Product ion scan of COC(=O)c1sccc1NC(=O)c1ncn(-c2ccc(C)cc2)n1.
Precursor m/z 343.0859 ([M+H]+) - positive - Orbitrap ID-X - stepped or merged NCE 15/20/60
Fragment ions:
- >30%: 204.0769, 311.0597
- 5-30%: 131.0603, 151.9800, 343.0853
- <5%: 158.0713, 173.0712, 325.0751
